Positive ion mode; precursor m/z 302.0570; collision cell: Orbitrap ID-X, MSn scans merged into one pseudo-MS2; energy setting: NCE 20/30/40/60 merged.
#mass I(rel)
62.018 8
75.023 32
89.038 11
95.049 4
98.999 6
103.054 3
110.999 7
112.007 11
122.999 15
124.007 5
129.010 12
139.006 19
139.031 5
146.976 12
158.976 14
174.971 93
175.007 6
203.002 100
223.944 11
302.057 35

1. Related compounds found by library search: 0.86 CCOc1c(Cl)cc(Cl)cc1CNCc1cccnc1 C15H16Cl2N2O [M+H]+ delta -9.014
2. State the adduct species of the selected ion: [M+H]+
3. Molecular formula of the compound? C11H13Cl2N5O
4. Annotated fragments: 203.002 C9H9Cl2O+, 174.971 C7H5Cl2O+, 122.999 C7H4Cl+
5. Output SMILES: CCOc1c(Cl)cc(Cl)cc1CNc1nnnn1C
